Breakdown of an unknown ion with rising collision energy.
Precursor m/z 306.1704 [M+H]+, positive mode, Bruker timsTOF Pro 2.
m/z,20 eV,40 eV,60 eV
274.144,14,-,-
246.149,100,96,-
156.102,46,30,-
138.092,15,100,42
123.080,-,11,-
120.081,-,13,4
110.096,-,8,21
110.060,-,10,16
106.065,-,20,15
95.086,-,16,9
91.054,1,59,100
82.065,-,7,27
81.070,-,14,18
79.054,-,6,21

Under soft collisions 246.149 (C15H20NO2+) leads; under hard collisions 91.054 (C7H7+) leads.
Major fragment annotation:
274.144 C16H20NO3+, 246.149 C15H20NO2+, 156.102 C8H14NO2+, 138.092 C8H12NO+, 123.080 C8H11O+, 120.081 C8H10N+, 110.096 C7H12N+, 110.060 C6H8NO+
Give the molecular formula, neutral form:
C17H23NO4
SMILES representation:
COC(C(=O)N1CCCCC1CCC(=O)O)c1ccccc1
